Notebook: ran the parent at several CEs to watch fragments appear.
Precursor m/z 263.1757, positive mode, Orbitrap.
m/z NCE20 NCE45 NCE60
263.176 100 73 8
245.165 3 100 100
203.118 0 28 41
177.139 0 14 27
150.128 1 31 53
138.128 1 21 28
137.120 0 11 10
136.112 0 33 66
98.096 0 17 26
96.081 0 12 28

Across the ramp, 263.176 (C15H23N2O2+) is the base peak at the low end and 245.165 (C15H21N2O+) at the high end.
ADDUCT	[M+H]+
FRAGMENTS	245.165 C15H21N2O+, 203.118 C12H15N2O+, 177.139 C11H17N2+, 150.128 C10H16N+, 138.128 C9H16N+, 137.120 C9H15N+, 136.112 C9H14N+, 98.096 C6H12N+
FORMULA	C15H22N2O2
CLASS	Matrine alkaloids
NAME	Oxysophocarpine
SMILES	C1CC[N+]2([O-])CCCC3C4CC=CC(=O)N4CC1C32
